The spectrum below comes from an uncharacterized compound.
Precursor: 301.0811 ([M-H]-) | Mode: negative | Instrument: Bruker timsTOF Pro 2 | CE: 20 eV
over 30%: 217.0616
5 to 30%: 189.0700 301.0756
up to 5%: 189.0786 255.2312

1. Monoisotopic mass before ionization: 302.0878
2. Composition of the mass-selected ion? C13H12F3N2O3-
3. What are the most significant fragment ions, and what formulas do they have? 217.0616 C11H9N2O3-; 189.0786 C11H11NO2-
4. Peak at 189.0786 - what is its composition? C11H11NO2-
5. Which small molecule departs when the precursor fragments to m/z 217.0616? C2H3F3
6. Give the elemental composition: C13H13F3N2O3
7. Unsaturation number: 7
8. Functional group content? amide, carbamate, benzene ring, trifluoromethyl
9. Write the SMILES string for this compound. O=C(CC(F)(F)F)NCc1ccc(N2CCOC2=O)cc1
